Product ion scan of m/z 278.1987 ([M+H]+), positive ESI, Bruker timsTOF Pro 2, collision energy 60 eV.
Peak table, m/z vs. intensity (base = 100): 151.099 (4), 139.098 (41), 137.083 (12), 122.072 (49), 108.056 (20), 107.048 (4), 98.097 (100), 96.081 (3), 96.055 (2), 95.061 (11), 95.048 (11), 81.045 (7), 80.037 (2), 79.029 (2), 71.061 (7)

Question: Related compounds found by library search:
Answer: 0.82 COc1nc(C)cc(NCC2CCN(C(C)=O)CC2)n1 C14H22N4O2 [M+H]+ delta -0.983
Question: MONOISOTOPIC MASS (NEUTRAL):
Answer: 277.1903
Question: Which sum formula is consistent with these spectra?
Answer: C14H23N5O
Question: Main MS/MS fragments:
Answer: 139.098 C6H11N4+, 122.072 C6H8N3+, 98.097 C6H12N+
Question: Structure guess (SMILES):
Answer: C1CC(CNc2ccnc(N(C)C)n2)CCN1C(C)=O
